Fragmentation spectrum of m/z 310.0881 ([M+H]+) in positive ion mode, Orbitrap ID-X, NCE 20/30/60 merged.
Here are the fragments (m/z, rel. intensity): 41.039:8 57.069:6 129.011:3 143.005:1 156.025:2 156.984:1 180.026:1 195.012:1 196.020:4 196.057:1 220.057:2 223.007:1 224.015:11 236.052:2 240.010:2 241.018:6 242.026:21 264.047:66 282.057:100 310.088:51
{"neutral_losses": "C2H4 (ethylene) to 282.057, C2H6O (ethanol) to 264.047", "formula": "C15H13F2NO4", "rdbe": "9", "smiles": "c12c3c(F)c(F)cc1c(=O)c(C(=O)OCC)cn2C(C)CO3"}
